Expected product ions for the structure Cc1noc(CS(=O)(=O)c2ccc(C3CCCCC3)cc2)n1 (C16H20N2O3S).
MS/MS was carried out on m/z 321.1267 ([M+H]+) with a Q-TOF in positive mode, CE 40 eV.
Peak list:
81.0700;0.07
91.0543;0.34
97.0108;0.08
98.0478;1.00
104.0623;0.09
105.0698;0.09
117.0700;0.17
125.0062;0.72
131.0862;0.08
133.1019;0.05
139.0217;0.18
159.1181;0.29
187.1240;0.12
207.0848;0.15
